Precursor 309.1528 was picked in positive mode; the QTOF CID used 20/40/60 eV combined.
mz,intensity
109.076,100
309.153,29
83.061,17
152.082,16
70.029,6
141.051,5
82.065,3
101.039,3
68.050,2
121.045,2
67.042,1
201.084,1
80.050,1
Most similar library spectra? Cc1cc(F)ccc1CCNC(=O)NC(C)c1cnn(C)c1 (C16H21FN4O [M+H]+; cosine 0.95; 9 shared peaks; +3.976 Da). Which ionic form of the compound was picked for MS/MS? [M+H]+. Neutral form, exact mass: 308.1449. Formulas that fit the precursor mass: C10H16N10O2 (-0.8 ppm), C15H18F2N4O (+2.1 ppm), C16H27Cl2F (-6.0 ppm); 27 CHNOPSFCl formulas within 10 ppm. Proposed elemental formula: C15H18F2N4O. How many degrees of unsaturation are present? 8. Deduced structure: CC(NC(=O)NC(C)c1ccc(F)cc1F)c1cnn(C)c1.
